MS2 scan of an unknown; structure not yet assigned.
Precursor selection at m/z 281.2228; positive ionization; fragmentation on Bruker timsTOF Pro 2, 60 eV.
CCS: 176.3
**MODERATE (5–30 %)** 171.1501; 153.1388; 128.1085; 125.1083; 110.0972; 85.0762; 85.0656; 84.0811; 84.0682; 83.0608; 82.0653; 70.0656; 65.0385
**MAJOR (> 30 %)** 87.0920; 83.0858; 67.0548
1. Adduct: [M+H]+
2. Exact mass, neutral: 280.2151
3. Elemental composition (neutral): C16H28N2O2
4. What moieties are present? amide, alcohol, tertiary amine, piperazine
5. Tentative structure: O=C(CC1CCCC1)N1CCN(C2CCCC2O)CC1
6. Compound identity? 2-cyclopentyl-1-[4-(2-hydroxycyclopentyl)piperazin-1-yl]ethan-1-one
